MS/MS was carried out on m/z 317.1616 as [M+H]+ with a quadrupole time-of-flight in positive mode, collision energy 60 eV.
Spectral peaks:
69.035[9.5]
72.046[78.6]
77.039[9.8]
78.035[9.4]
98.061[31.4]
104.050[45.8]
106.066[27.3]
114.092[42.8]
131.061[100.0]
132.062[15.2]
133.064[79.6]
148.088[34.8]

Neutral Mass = 316.1535
Precursor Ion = C16H21N4O3+
Fragments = 148.088 C8H10N3+; 114.092 C6H12NO+; 106.066 C7H8N+; 104.050 C7H6N+; 98.061 C5H8NO+; 77.039 C6H5+; 72.046 C3H6NO+; 69.035 C4H5O+
Formula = C16H20N4O3
Rdbe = 9
Groups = amide; pyridine
Smiles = CCc1cccnc1-c1noc(C2CCC(C(=O)N(C)C)O2)n1
